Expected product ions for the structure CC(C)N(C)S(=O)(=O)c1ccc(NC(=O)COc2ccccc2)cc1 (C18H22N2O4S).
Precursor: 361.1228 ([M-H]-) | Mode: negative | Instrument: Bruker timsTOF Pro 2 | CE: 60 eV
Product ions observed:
strong (>30%): 93.0343 [C6H5O-]
medium (5-30%): 183.0686 167.0737
weak (<5%): 166.0662 131.0370 108.0215 107.0373 92.0265 [C6H4O-] 91.0424 [C6H5N-]
Collision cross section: 203.7
